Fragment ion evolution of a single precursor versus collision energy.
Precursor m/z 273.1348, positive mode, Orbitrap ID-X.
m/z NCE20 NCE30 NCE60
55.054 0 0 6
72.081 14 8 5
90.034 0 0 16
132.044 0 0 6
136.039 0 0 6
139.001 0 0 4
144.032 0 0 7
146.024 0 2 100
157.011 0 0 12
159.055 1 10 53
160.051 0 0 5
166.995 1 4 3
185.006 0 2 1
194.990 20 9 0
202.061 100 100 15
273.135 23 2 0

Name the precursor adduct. [M+H]+. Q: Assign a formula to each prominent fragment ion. 202.061 C10H8N3O2+; 159.055 C9H7N2O+; 90.034 C6H4N+; 72.081 C4H10N+. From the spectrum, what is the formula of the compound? C14H16N4O2. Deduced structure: Cc1nnc(-c2ccc(NC(=O)N3CCCC3)cc2)o1.
